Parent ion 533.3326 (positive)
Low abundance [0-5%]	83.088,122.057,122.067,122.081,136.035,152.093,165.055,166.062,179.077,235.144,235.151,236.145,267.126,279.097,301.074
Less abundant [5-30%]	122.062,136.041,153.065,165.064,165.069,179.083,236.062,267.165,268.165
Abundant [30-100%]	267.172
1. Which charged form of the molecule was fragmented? [2M+H]+
2. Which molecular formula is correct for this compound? C14H22N2O3
3. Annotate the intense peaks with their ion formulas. 267.172 C14H23N2O3+; 165.064 C8H9N2O2+; 153.065 C7H9N2O2+
4. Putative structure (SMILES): c1c(C(=O)NCC(OC)C(C)(C)C)ccn(C)c1=O
5. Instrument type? Bruker timsTOF Pro 2
6. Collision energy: 40 eV
7. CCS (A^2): 239.4
